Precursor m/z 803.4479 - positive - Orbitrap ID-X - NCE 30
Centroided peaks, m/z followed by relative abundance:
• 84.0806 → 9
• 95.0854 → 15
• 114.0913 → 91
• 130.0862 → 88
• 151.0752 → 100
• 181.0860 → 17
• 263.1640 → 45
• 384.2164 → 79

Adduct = [M+H]+
Neutral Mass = 802.4404
Formula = C46H62N2O10
Smiles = COc1ccc(CCC(OC(=O)C2CCCCN2C(=O)C(c2cc(OC)c(OC)c(OC)c2)C2CCCCC2)c2cccc(OCCN3CCOCC3)c2)cc1OC
Name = SAFit2
